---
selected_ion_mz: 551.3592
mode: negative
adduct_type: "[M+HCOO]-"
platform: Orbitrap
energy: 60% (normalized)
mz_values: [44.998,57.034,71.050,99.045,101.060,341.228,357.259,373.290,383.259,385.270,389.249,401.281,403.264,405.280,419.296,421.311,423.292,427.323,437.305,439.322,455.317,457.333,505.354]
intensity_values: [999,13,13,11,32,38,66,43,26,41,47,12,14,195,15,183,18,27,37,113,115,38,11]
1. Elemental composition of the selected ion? C31H51O8-
2. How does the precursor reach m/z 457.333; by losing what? C2H6O4
3. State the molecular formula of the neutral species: C30H50O6
4. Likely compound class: Lipids and lipid-like molecules > Prenol lipids
5. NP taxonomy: Terpenoids > Triterpenoids > Oleanane triterpenoids
6. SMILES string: C1C=C2C3CC(C)(C)C(O)C(O)C3(CO)C(O)CC2(C)C2(C)CCC3C(C)(CO)C(O)CCC3(C)C12
7. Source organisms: Gymnema sylvestre, Camellia sasanqua, Camellia oleifera, Aesculus indica and 2 more
